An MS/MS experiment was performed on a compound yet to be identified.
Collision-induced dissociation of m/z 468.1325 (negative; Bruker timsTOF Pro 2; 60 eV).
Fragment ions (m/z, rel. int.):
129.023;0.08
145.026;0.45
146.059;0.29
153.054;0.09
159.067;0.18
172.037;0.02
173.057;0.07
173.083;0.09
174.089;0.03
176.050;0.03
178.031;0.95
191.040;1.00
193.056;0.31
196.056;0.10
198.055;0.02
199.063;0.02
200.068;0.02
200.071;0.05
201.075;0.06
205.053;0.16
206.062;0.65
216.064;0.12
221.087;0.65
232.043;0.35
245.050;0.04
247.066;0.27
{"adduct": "[M+HCOO]-", "precursor_ion": "C20H21F3N5O3S-", "fragments": "247.066 C11H11N4OS-; 245.050 C11H9N4OS-; 221.087 C10H13N4S-; 216.064 C10H9F3NO-; 191.040 C8H7N4S-; 173.083 C9H9N4-; 146.059 C9H8NO-; 145.026 C7H4F3-", "formula": "C19H20F3N5OS", "groups": "amide; thioether; benzene ring; pyrimidine; trifluoromethyl", "smiles": "CSc1nc2nc(C)c(CCC(=O)NCc3cccc(C(F)(F)F)c3)c(C)n2n1"}
